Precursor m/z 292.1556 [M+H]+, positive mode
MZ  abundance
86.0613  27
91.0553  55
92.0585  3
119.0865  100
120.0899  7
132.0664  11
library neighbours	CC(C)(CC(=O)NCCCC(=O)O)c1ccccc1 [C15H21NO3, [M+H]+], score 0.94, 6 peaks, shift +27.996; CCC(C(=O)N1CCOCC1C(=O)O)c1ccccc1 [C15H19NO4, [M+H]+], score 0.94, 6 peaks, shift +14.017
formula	C16H21NO4
fragments	132.0664 C5H10NO3+, 119.0865 C9H11+, 86.0613 C4H8NO+
rdbe	7
groups	carboxylic acid, amide, benzene ring, morpholine
smiles	C(C)(C)(CC(=O)N1CCOCC1C(=O)O)c1ccccc1
instrument	Bruker timsTOF Pro 2
collision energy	40 eV
ccs	166.1
